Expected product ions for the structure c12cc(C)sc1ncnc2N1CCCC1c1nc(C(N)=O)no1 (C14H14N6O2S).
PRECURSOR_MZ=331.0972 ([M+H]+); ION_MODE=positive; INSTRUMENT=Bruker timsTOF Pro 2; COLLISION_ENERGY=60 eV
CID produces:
70.0653 122
122.0063 186
123.0138 124
124.0212 77
137.0297 208
138.0267 123
149.0172 900
150.0245 475
164.0409 791
166.0389 81
190.0437 999
192.0444 92
201.0476 81
202.0449 95
203.0511 111
218.0752 260
CCS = 175.2
